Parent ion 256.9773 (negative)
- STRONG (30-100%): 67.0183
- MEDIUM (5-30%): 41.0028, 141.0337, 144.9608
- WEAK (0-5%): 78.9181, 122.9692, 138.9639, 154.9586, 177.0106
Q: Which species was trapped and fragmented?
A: [M-H]-
Q: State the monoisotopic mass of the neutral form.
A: 257.9850
Q: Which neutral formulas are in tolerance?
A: C8H4F2N4S2 (+0.1 ppm), C9H10Cl2F2S (-1.0 ppm), C10H8ClO4P (-1.1 ppm), C11H8Cl2O3 (-1.8 ppm), C6H5ClF2N2O5 (-3.6 ppm); 14 CHNOPSFCl formulas within 5 ppm
Q: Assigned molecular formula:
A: C11H8Cl2O3
Q: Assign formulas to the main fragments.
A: 141.0337 C10H5O-; 67.0183 C4H3O-; 41.0028 C2HO-
Q: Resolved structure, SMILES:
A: O=C(O)C1CC1C(=O)c1ccc(Cl)c(Cl)c1
Q: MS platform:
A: Orbitrap ID-X
Q: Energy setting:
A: NCE 60
